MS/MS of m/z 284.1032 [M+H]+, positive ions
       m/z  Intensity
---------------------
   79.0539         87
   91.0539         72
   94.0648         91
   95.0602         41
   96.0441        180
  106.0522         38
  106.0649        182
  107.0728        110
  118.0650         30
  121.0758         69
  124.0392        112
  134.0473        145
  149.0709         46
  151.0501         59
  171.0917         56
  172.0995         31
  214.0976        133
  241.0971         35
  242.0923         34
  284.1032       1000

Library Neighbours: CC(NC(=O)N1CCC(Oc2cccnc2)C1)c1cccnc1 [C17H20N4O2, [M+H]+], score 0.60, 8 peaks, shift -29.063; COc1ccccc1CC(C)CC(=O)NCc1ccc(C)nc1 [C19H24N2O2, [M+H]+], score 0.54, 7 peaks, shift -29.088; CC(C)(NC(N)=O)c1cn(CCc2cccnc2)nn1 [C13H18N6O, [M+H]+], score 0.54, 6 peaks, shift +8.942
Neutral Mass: 283.0957
Formula: C15H13N3O3
Groups: phenol, benzene ring
Smiles: Cc1ccc(-n2c(-c3ccc(O)cc3O)n[nH]c2=O)cc1
Instrument: Orbitrap ID-X
Collision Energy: NCE 20/45/60 merged
